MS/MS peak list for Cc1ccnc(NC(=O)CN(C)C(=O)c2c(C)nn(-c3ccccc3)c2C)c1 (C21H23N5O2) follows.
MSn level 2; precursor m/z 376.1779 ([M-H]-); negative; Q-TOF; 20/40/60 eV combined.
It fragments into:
- strong: 107.0618 / 268.1094 / 376.1778
- medium: 238.0675 / 242.1304 / 253.0855
- weak: 135.0557 / 171.0924 / 211.0768 / 226.0989
